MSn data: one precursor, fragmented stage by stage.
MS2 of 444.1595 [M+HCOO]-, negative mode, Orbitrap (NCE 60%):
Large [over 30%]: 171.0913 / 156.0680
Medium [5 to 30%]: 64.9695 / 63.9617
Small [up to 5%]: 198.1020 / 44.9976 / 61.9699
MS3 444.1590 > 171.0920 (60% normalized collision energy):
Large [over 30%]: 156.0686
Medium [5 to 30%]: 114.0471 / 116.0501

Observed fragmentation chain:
C22H26N3O5S- -(C11H15NO5S)-> C11H11N2-
Question: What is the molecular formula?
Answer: C21H25N3O3S
Question: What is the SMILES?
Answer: COc1ccc(CCS(=O)(=O)NCCc2ccc(-c3ccnn3C)cc2)cc1
